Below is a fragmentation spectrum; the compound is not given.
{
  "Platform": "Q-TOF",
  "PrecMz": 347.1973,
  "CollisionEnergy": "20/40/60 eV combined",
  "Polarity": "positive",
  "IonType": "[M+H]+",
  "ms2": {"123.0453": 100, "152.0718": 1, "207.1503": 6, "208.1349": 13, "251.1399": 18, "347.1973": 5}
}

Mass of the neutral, [M+H]+ basis: 347.1973 - 1.0073 = 346.1900 Da
formula_candidates=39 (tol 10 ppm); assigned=C19H26N2O4; error=+2.2 ppm; rdbe=8
Working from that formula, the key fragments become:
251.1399 C13H19N2O3+, loss of C6H8O
208.1349 C12H18NO2+, loss of C7H9NO2
207.1503 C12H19N2O+, loss of C7H8O3
123.0453 C7H7O2+, loss of C12H20N2O2
Output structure Cc1cc(C)c(C(=O)NCC(NC(=O)c2oc(C)cc2C)C(C)C)o1, formula C19H26N2O4.
